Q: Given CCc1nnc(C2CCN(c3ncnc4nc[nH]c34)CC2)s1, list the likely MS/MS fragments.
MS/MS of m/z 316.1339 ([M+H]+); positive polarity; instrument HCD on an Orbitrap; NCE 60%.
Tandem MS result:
56.049	5	C3H6N+
82.065	5	C5H8N+
93.057	12
99.026	4
114.037	10
121.051	6	C5H5N4+
126.037	9	C6H8NS+
136.062	11	C5H6N5+
148.062	100	C6H6N5+
153.048	5	C7H9N2S+
155.064	42	C7H11N2S+
162.077	6	C7H8N5+
166.056	5	C8H10N2S+
174.078	15	C8H8N5+
181.079	51	C9H13N2S+
198.077	5
200.093	36	C10H10N5+
202.109	24	C10H12N5+
229.120	28
316.134	9	C14H18N7S+
